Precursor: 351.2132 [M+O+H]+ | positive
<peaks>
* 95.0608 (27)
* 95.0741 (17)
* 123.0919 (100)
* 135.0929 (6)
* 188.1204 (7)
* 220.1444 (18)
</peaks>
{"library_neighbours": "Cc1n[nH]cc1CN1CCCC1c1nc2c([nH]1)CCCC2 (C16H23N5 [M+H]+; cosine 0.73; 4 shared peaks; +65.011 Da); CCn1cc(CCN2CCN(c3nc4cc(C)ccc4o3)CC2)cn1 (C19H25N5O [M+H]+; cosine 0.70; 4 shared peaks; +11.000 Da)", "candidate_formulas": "C11H27ClN10 (+0.4 ppm), C16H26N6O2 (-2.1 ppm), C18H29F3O2 (-2.9 ppm), C14H31N4O3P (-7.1 ppm), C15H31ClN4O2 (-7.6 ppm); 20 CHNOPSFCl formulas within 10 ppm", "formula": "C16H26N6O2", "precursor_ion": "C16H27N6O3+", "fragments": "220.1444 C12H18N3O+, 135.0929 C8H11N2+, 123.0919 C7H11N2+, 95.0741 C6H9N+, 95.0608 C5H7N2+", "smiles": "CCn1cc(CCN2CC(OC)CC2c2n[nH]c(=O)n2CC)cn1", "instrument": "Bruker timsTOF Pro 2", "collision_energy": "40 eV", "ccs": "183.0"}
